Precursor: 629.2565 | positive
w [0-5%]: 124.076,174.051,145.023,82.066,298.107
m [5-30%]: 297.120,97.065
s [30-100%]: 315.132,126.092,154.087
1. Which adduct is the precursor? [2M+H]+
2. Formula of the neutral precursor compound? C15H17F3N2O2
3. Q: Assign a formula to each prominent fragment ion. 126.092 C7H12NO+; 124.076 C7H10NO+; 97.065 C6H9O+
4. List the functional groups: amide, secondary amine, benzene ring, pyrrolidine, aryl fluoride
5. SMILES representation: O=C(NCc1c(F)cc(F)cc1F)C12CNCC1CCOC2
6. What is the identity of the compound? rac-(3aR,7aR)-N-[(2,4,6-trifluorophenyl)methyl]-octahydropyrano[3,4-c]pyrrole-3a-carboxamide
7. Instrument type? Bruker timsTOF Pro 2
8. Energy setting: 60 eV
9. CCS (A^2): 241.4
